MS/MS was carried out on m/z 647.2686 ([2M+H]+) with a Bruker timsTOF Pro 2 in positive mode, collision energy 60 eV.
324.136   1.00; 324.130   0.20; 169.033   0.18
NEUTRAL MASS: 323.1304
FORMULA: C15H21N3O3S
PRECURSOR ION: C30H43N6O6S2+
